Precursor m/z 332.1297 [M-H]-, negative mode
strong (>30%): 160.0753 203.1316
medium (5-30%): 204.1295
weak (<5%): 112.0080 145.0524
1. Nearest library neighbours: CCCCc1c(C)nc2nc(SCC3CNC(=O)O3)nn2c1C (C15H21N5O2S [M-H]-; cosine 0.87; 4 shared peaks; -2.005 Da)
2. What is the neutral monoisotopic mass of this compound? 333.1372
3. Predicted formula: C14H19N7OS
4. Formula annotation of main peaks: 203.1316 C11H15N4-
5. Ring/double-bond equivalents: 9
6. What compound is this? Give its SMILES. n1c(C)c(CCCC)c(C)n2nc(SCc3nc(=O)[nH][nH]3)nc12
7. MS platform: Bruker timsTOF Pro 2
8. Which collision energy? 60 eV
9. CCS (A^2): 184.0
